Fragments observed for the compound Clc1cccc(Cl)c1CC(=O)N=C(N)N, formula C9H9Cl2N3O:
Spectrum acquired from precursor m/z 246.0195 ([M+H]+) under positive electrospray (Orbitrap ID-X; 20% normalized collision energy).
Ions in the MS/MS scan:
43.0292 2 CH3N2+
60.0557 100 CH6N3+
61.0397 3
158.9766 8 C7H5Cl2+
203.9984 4
246.0204 21 C9H10Cl2N3O+
